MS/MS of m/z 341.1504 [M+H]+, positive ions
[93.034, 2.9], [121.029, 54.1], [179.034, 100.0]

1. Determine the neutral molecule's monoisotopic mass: 340.1423
2. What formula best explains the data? C19H20N2O4
3. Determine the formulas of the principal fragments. 179.034 C9H7O4+, 121.029 C7H5O2+
4. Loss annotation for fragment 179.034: C10H14N2
5. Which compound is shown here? 2-[4-(5-methyl-2,3,4,5-tetrahydro-1H-1,5-benzodiazepine-1-carbonyl)phenoxy]acetic acid
6. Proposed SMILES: CN1CCCN(C(=O)c2ccc(OCC(=O)O)cc2)c2ccccc21
7. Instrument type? Bruker timsTOF Pro 2
8. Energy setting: 40 eV
9. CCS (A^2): 182.7
